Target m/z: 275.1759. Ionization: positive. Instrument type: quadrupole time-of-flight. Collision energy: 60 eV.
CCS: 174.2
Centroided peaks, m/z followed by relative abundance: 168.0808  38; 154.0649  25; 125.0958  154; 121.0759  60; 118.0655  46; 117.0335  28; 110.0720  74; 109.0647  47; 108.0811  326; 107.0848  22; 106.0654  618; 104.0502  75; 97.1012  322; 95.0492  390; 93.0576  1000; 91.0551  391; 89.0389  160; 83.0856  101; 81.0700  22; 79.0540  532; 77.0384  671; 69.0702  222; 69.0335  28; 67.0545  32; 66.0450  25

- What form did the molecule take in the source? [M+H]+
- Formula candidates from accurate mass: C16H22N2O2 (+1.8 ppm), C13H23FN2O3 (-2.4 ppm), C15H27ClO2 (-4.9 ppm), C11H22F4N2O (+6.6 ppm), C9H19FN8O (+7.4 ppm); 8 CHNOPSFCl formulas within 10 ppm
- Identify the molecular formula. C16H22N2O2
- Major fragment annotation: 108.0811 C7H10N+, 106.0654 C7H8N+, 97.1012 C7H13+, 93.0576 C6H7N+, 91.0551 C7H7+, 79.0540 C6H7+, 77.0384 C6H5+, 69.0702 C5H9+
- Deduced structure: Cc1ccc(C(N)=O)cc1NC(=O)C1C(C)(C)C1(C)C
